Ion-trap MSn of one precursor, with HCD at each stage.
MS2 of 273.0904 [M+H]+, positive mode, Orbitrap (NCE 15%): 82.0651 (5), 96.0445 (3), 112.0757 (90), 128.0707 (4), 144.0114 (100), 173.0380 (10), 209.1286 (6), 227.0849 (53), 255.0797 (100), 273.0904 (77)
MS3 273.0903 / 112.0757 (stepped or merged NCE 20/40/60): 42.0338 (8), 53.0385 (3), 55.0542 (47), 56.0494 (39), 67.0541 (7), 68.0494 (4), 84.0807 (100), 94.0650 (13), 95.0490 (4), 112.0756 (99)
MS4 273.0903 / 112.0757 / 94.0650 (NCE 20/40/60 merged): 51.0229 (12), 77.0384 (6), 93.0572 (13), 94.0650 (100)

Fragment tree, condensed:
C11H17N2O4S+, minus C5H7NO3S gives C6H10NO+, minus H2O gives C6H8N+
Which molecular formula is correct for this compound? C11H16N2O4S. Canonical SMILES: Cn1ccc(S(=O)(=O)N2CCC(C(=O)O)CC2)c1. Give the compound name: 1-[(1-methyl-1H-pyrrol-3-yl)sulfonyl]piperidine-4-carboxylic acid.
